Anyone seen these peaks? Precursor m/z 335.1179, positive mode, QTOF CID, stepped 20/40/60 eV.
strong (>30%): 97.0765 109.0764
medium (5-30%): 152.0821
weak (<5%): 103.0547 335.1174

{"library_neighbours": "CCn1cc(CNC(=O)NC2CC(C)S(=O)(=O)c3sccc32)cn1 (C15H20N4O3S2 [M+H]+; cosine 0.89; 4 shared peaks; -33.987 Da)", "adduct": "[M+H]+", "neutral_mass": "334.1100", "candidate_formulas": "C15H18N4O3S (+2.0 ppm), C9H20F2N4O5S (-4.9 ppm), C9H21Cl2FN6O2 (+5.7 ppm); 77 CHNOPSFCl formulas within 10 ppm", "formula": "C15H18N4O3S", "fragments": "152.0821 C7H10N3O+, 109.0764 C6H9N2+, 97.0765 C5H9N2+", "smiles": "Cc1c(CNC(=O)NC2CS(=O)(=O)c3ccccc32)cnn1C"}
